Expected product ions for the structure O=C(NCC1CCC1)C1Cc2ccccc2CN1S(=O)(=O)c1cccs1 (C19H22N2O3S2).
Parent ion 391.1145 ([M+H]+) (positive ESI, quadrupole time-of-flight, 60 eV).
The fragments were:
30-100%: m/z 146.9576 [C4H3O2S2+], 130.0653 [C9H8N+], 98.9902
5-30%: m/z 82.9953 [C4H3S+], 132.0817 [C9H10N+], 148.9531, 103.0545 [C8H7+]
0-5%: m/z 70.9952
CCS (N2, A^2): 185.4
